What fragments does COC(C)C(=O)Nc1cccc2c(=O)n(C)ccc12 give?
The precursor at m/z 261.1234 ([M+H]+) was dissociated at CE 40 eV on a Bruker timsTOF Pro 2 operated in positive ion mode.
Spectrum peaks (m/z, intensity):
130.0661 ... 314, 132.0817 ... 36, 134.0607 ... 42, 144.0816 ... 32, 158.0606 ... 434, 159.0691 ... 999, 171.0553 ... 43, 174.0793 ... 47, 175.0876 ... 129, 185.0720 ... 35, 186.0794 ... 54, 201.1032 ... 758, 214.0747 ... 69
CCS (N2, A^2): 160.1
